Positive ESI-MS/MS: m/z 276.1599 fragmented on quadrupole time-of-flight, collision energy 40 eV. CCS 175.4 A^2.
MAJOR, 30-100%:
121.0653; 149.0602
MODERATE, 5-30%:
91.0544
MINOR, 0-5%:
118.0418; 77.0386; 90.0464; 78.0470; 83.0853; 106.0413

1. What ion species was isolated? [M+H]+
2. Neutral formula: C16H21NO3
3. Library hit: methyl 4-[(2-cyclopentylacetamido)methyl]benzoate
4. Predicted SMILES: COC(=O)c1ccc(CNC(=O)CC2CCCC2)cc1
